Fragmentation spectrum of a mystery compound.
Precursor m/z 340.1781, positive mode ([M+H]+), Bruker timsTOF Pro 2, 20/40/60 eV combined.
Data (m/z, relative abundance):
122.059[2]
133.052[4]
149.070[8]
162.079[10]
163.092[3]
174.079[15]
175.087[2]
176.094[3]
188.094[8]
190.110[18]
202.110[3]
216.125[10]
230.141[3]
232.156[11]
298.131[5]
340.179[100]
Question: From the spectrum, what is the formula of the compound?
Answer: C18H21N5O2
Question: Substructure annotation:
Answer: aniline nitrogen; benzene ring; imidazole; pyrimidine
Question: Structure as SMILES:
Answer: CCCN(CC1COc2ccccc2O1)c1ncnc2c1ncn2C
